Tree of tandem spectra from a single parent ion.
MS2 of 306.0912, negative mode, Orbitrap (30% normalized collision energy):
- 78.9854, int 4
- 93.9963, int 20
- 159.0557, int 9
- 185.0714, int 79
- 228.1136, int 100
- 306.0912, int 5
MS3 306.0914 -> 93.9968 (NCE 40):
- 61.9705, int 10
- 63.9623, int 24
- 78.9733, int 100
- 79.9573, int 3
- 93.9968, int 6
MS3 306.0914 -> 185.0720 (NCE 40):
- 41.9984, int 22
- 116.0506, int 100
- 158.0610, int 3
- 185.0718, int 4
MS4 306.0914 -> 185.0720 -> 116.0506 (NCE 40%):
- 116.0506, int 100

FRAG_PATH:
C14H16N3O3S- -(C13H12N2O)-> CH4NO2S-
C14H16N3O3S- -(C3H7NO2S)-> C11H9N2O- -(C3H3NO)-> C8H6N-
Q: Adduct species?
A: [M-H]-
Q: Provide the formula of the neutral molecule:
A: C14H17N3O3S
Q: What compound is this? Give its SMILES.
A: CS(=O)(=O)N1CCN(C(=O)c2cccc3cc[nH]c23)CC1
